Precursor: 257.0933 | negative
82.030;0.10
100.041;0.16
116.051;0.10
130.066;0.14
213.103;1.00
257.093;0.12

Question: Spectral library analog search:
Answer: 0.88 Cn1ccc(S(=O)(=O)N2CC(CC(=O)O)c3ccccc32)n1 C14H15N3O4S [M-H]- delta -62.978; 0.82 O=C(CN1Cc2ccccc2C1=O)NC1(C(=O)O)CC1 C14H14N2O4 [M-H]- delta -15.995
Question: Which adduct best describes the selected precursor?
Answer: [M-H]-
Question: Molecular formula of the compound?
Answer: C14H14N2O3
Question: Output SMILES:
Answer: C1C(C(=O)O)CN1C(=O)Cn1ccc2ccccc21
Question: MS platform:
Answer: Bruker timsTOF Pro 2
Question: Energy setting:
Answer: 20 eV
Question: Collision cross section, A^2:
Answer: 168.9
